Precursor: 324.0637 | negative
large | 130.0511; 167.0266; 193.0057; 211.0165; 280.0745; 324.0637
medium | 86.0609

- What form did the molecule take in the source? [M-H]-
- Formulas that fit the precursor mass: C16H17ClFNOS (+2.0 ppm), C15H16ClNO5 (-2.2 ppm), C15H12N5O2P (-5.8 ppm), C17H12FN3OS (+7.6 ppm); 75 CHNOPSFCl formulas within 10 ppm
- What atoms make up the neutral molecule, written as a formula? C15H16ClNO5
- Main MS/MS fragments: 280.0745 C14H15ClNO3-, 193.0057 C10H6ClO2-, 167.0266 C9H8ClO-, 130.0511 C5H8NO3-, 86.0609 C4H8NO-
- RDB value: 8
- Assigned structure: C1c2cc(Cl)ccc2OCC1C(=O)N1CCOCC1C(=O)O
- MS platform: Bruker timsTOF Pro 2
- CE: 20 eV
- Collision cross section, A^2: 176.9
